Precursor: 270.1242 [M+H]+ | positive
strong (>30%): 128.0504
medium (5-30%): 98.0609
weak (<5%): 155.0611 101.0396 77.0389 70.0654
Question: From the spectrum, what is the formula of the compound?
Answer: C15H15N3O2
Question: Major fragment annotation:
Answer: 155.0611 C10H7N2+; 128.0504 C9H6N+; 98.0609 C5H8NO+
Question: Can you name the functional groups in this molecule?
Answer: amide, lactam, benzene ring, pyridine
Question: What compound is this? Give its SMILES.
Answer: c1cccc2c(C(=O)NC3CCN(C)C3=O)nccc12
Question: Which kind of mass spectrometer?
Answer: Bruker timsTOF Pro 2
Question: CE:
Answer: 40 eV
Question: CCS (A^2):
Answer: 159.3
